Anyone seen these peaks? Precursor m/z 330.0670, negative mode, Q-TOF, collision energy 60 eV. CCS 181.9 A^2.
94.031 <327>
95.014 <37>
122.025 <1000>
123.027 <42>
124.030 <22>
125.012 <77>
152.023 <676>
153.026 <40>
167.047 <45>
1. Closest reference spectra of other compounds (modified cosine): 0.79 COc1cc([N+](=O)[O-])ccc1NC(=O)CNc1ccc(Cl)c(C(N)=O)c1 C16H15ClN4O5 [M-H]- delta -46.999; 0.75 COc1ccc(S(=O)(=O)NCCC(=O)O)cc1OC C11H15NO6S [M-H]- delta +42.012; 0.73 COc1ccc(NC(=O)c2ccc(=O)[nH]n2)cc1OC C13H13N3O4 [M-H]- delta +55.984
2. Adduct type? [M-H]-
3. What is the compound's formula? C14H13N5O3S
4. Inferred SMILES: COc1cc(NCc2nc(-c3cccs3)n[nH]2)ccc1[N+](=O)[O-]
